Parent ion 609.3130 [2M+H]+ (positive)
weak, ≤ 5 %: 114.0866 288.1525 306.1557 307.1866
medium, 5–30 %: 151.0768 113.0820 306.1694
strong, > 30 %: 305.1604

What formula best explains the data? C15H20N4O3. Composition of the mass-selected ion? C30H41N8O6+. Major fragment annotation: 305.1604 C15H21N4O3+; 151.0768 C9H11O2+; 113.0820 C4H9N4+. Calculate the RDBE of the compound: 8. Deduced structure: COc1ccc(CCC(=O)NCc2n[nH]c(C)n2)cc1OC. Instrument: Bruker timsTOF Pro 2. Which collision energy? stepped 20/40/60 eV. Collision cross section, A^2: 278.9.
